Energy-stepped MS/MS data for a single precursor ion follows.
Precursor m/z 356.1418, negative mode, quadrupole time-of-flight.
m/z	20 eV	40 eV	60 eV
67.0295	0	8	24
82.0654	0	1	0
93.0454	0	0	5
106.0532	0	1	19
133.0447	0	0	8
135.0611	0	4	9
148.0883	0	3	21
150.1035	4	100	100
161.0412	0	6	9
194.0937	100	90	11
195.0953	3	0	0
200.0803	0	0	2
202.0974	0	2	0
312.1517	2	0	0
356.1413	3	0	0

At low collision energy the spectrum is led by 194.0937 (C9H12N3O2-); at high energy, 150.1035 (C8H12N3-) takes over.
Precursor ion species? [M-H]-
Write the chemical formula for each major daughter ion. 194.0937 C9H12N3O2-; 150.1035 C8H12N3-; 148.0883 C8H10N3-; 67.0295 C3H3N2-
Formula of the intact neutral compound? C19H20FN3O3
Structure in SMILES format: O=C(O)c1cn[nH]c1C1CCCCN1C(=O)CC=Cc1cccc(F)c1
